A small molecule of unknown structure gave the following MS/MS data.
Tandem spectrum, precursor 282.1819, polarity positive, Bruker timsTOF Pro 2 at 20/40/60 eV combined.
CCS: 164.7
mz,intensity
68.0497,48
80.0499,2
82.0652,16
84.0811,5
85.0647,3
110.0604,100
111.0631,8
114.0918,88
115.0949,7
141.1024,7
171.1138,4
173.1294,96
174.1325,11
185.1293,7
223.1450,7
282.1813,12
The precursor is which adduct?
[M+H]+
Formula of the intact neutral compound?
C14H23N3O3
Output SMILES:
CNC(=O)C1(COC)CCCN1Cc1c(C)noc1C
